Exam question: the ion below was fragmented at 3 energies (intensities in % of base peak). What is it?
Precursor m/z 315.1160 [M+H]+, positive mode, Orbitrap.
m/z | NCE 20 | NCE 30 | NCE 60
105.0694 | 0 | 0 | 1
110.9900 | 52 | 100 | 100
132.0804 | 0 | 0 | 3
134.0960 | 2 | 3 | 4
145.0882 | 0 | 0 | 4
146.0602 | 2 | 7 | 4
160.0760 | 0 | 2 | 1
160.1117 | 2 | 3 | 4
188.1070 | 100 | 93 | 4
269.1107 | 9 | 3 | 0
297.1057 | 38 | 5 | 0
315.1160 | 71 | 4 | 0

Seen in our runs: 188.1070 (C12H14NO+) tops the low-energy scan, 110.9900 (C5H3OS+) tops the high-energy scan.
Top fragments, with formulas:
297.1057 C17H17N2OS+, 188.1070 C12H14NO+, 110.9900 C5H3OS+
Formula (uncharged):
C17H18N2O2S
Report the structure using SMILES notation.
Cc1cc(C)cc(N2CCC(NC(=O)c3cccs3)C2=O)c1
Name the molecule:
N-[1-(3,5-dimethylphenyl)-2-oxopyrrolidin-3-yl]thiophene-2-carboxamide
